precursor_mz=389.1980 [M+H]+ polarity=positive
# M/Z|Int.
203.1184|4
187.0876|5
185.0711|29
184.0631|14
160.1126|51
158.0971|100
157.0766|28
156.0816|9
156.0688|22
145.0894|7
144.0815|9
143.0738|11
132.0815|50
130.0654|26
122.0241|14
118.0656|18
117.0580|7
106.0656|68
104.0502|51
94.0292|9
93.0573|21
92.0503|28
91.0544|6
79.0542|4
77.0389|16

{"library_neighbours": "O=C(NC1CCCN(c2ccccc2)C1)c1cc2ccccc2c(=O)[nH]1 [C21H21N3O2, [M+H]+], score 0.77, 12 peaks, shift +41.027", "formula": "C23H24N4O2", "fragments": "160.1126 C11H14N+, 158.0971 C11H12N+, 132.0815 C9H10N+, 106.0656 C7H8N+, 104.0502 C7H6N+", "smiles": "O=C(NC1CCN(c2ccccc2)CC1)c1ncccc1OCc1ccncc1", "instrument": "Bruker timsTOF Pro 2", "collision_energy": "60 eV", "ccs": "190.7"}
